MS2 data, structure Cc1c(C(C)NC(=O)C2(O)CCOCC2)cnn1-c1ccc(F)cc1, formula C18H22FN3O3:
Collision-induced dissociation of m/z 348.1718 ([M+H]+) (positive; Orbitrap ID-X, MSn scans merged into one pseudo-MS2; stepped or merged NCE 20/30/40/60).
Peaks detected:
- 75.0229 / 12
- 113.0397 / 16
- 123.0352 / 14
- 133.0447 / 3
- 136.0556 / 27
- 161.0635 / 6
- 162.0712 / 4
- 176.0870 / 5
- 177.0823 / 9
- 187.0665 / 3
- 203.0978 / 100
- 348.1717 / 28
